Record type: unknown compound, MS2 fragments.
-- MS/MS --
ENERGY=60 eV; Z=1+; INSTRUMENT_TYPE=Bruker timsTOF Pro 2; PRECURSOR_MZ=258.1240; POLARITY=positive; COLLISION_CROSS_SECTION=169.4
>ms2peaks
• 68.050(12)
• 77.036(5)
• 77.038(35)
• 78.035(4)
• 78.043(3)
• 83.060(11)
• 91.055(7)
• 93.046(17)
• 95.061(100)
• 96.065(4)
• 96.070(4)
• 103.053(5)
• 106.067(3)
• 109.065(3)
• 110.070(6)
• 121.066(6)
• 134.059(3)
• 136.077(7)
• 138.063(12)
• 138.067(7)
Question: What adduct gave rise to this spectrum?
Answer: [M+H]+
Question: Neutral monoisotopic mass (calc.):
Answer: 257.1164
Question: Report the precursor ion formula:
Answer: C14H16N3O2+
Question: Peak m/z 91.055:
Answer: C7H7+
Question: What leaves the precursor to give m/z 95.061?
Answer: C9H9NO2
Question: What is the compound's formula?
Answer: C14H15N3O2
Question: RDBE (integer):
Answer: 9
Question: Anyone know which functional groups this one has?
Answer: amide, furan
Question: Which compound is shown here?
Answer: 5-methyl-N-(4,5,6,7-tetrahydro-1-benzofuran-4-yl)pyrazine-2-carboxamide
Question: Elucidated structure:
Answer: c1(C)cnc(C(=O)NC2CCCc3occc32)cn1
